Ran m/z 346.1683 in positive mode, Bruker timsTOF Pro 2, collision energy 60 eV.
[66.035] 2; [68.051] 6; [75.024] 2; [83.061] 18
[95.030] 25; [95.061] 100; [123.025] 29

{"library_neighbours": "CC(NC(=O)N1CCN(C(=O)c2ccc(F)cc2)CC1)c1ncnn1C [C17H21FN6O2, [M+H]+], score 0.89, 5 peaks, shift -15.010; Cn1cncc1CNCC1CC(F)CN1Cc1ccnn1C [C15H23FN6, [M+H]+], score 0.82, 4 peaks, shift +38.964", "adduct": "[M+H]+", "neutral_mass": "345.1601", "candidate_formulas": "C17H20FN5O2 (+2.7 ppm), C16H24FNO6 (+6.5 ppm), C15H30Cl2FNO2 (-7.9 ppm), C10H25FN5O5P (+9.5 ppm); 49 CHNOPSFCl formulas within 10 ppm", "formula": "C17H20FN5O2", "fragments": "123.025 C7H4FO+, 95.030 C6H4F+, 83.061 C4H7N2+, 68.051 C4H6N+", "smiles": "Cc1[nH]ncc1CNC(=O)N1CCN(C(=O)c2cccc(F)c2)CC1", "name": "4-(3-fluorobenzoyl)-N-[(3-methyl-1H-pyrazol-4-yl)methyl]piperazine-1-carboxamide"}
